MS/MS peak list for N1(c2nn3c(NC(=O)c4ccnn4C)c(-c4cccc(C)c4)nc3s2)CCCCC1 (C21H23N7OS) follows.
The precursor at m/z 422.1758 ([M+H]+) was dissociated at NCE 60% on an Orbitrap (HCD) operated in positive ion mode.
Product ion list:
Tall (30-100%) | 109.0391 [C5H5N2O+]
Medium (5-30%) | 69.0694 [C5H9+] 128.0523
Short (0-5%) | 54.0335 [C3H4N+] 111.0912 119.0486 172.0627 254.1160
